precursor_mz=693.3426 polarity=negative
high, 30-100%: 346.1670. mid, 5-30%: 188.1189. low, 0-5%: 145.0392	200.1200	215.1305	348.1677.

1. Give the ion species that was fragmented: [2M-H]-
2. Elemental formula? C20H21N5O
3. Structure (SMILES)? N#Cc1ccc(C(=O)N2CC(c3nc(C4CC4)n[nH]3)C(C3CC3)C2)cc1
4. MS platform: Bruker timsTOF Pro 2
5. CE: 60 eV
6. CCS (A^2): 265.5
